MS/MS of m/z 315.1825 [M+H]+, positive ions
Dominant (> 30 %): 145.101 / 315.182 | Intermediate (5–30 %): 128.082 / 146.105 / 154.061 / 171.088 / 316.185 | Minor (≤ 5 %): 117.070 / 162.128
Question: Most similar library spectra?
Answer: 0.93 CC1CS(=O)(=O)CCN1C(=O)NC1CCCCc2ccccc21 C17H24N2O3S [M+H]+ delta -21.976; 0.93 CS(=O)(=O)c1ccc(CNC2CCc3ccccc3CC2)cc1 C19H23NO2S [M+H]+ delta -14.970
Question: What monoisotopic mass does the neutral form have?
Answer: 314.1743
Question: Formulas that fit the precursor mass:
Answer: C17H22N4O2 (+3.0 ppm), C10H19FN10O (+7.9 ppm), C22H22N2 (-9.8 ppm), C11H27ClN4O4 (+10.0 ppm); 28 CHNOPSFCl formulas within 10 ppm
Question: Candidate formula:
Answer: C17H22N4O2
Question: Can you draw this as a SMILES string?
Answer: COc1nn(C)cc1NC(=O)NC1CCCc2ccccc2C1
Question: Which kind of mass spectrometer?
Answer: Bruker timsTOF Pro 2
Question: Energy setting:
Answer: 20 eV
